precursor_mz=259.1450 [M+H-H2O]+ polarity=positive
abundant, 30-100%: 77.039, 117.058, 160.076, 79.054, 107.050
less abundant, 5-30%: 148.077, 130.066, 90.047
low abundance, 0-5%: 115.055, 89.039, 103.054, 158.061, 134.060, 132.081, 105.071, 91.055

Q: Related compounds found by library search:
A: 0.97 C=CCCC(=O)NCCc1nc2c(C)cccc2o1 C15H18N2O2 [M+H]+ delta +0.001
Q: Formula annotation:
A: C15H20N2O3
Q: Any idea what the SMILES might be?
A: CC(C)(C)NC(=O)CNC(=O)c1ccc2c(c1)COC2
Q: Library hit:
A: N-tert-butyl-2-[(1,3-dihydro-2-benzofuran-5-yl)formamido]acetamide
Q: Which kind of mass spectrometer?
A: Bruker timsTOF Pro 2
Q: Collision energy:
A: 60 eV
Q: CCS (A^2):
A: 158.5
